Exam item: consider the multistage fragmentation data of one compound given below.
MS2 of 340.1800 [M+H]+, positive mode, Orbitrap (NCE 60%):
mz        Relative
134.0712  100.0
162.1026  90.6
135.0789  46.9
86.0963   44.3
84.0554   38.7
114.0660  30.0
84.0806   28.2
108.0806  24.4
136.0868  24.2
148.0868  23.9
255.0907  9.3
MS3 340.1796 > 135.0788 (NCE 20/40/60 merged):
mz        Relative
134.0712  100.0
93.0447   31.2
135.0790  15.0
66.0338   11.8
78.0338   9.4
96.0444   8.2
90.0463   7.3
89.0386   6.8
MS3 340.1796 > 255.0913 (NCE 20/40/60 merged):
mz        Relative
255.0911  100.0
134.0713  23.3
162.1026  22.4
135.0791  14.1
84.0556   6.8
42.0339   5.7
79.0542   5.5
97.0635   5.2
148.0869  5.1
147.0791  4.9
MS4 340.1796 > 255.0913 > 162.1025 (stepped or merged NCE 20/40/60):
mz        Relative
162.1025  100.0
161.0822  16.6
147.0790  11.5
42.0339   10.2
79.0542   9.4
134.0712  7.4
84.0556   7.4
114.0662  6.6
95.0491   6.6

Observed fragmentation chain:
C15H26N5O2S+ -(C8H17N2O2S)-> C7H9N3+
C15H26N5O2S+ -(C5H11N)-> C10H15N4O2S+ -(CH3NO2S)-> C9H12N3+
Formula: C15H25N5O2S
Smiles: C1(c2n[nH]c(C)n2)CN(S(=O)(=O)N2CCCCC2)CC1C1CC1
